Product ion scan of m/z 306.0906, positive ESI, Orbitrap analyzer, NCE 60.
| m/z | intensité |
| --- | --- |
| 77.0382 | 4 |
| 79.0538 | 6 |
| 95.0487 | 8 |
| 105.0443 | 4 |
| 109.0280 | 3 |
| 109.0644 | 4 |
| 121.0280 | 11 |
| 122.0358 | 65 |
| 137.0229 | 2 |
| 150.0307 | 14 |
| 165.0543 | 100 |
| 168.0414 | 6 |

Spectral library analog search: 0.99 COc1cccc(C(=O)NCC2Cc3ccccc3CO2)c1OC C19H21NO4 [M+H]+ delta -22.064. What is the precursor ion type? [M+H]+. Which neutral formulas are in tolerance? C14H15N3O3S (-0.3 ppm), C15H8FN7 (+2.6 ppm), C9H15F4N3O2S (+4.0 ppm), C16H16ClNO3 (+4.8 ppm); 28 CHNOPSFCl formulas within 5 ppm. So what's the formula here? C14H15N3O3S. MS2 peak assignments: 165.0543 C9H9O3+; 121.0280 C7H5O2+; 95.0487 C6H7O+; 79.0538 C6H7+; 77.0382 C6H5+. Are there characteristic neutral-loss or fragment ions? 77.0382 = phenyl. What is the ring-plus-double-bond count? 9. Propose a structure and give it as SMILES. COc1cccc(C(=O)Nc2nnc(C3CC3)s2)c1OC.
